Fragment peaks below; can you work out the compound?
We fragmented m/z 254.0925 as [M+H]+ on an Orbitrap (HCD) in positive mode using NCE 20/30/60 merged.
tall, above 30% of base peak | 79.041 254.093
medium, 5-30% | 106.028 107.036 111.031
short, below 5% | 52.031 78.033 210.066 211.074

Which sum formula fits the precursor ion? C14H12N3O2+
What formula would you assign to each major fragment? 79.041 C5H5N+
How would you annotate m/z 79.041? C5H5N+
Precursor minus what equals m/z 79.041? C9H7N2O2
Which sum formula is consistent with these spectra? C14H11N3O2
Ring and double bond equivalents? 11
Functional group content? methoxy, benzene ring, pyridine
Identify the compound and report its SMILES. O(C)c1ccccc1-c1noc(-c2ccncc2)n1
